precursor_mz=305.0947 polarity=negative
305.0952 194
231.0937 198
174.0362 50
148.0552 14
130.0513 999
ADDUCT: [M-H]-
NEUTRAL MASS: 306.1016
CANDIDATE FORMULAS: C7H17ClF2N6O3 (+0.3 ppm), C15H15FN2O4 (+1.3 ppm), C13H14F4N2O2 (+9.3 ppm); 54 CHNOPSFCl formulas within 10 ppm
FORMULA: C15H15FN2O4
FRAGMENTS: 231.0937 C13H12FN2O-; 174.0362 C10H5FNO-; 130.0513 C5H8NO3-
RDBE: 9
SMILES: O=C(Cc1c[nH]c2cc(F)ccc12)NC1(C(=O)O)CCOC1
INSTRUMENT: Bruker timsTOF Pro 2
COLLISION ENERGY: 20 eV
CCS: 175.2
